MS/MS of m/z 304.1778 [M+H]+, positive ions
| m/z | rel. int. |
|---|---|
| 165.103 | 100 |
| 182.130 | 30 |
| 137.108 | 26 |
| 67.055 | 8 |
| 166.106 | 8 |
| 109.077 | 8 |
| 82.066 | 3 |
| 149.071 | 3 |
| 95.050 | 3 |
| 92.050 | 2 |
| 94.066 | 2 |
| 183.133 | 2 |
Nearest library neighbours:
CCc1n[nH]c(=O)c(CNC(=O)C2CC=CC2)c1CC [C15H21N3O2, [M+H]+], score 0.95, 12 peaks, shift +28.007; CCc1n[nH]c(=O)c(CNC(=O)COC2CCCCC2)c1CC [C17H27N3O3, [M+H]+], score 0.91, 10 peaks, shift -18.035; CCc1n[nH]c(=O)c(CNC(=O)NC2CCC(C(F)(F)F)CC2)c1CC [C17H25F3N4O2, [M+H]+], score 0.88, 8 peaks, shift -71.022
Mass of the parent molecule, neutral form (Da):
303.1695
Elemental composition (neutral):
C15H21N5O2
Which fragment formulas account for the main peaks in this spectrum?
182.130 C9H16N3O+; 165.103 C9H13N2O+; 137.108 C8H13N2+
Suggested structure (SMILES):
O=c1[nH]nc(CC)c(CC)c1CNC(=O)C1CCC2(C1)N=N2
Which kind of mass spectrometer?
Bruker timsTOF Pro 2
Energy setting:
20/40/60 eV combined
